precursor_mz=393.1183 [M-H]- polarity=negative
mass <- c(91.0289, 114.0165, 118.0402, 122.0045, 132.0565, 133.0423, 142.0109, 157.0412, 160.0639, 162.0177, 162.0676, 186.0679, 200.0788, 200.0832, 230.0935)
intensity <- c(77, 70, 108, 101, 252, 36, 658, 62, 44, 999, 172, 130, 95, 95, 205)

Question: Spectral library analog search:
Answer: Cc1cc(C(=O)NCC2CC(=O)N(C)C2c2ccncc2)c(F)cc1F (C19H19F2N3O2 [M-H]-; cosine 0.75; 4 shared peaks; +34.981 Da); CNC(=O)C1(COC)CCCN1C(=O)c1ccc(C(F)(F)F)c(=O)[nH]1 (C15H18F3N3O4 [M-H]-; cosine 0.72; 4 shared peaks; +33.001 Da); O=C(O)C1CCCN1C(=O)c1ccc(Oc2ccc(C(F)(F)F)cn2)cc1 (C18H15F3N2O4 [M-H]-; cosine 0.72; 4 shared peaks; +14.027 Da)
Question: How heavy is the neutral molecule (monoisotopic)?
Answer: 394.1253
Question: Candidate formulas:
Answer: C18H17F3N4O3 (+0.8 ppm), C16H23FO10 (-4.9 ppm), C17H23N4O3PS (+6.9 ppm), C17H19FN4O6 (-8.3 ppm), C16H27Cl2F3O3 (-8.5 ppm); 161 CHNOPSFCl formulas within 10 ppm
Question: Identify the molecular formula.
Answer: C18H17F3N4O3
Question: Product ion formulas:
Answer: 162.0177 C6H3F3NO-, 142.0109 C6H2F2NO-, 132.0565 C7H6N3-
Question: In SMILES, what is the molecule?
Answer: O=C(NCCOc1ncccc1C(F)(F)F)c1ccnc(NC(=O)C2CC2)c1
Question: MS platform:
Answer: Bruker timsTOF Pro 2
Question: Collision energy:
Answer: 60 eV
Question: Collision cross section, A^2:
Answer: 200.1
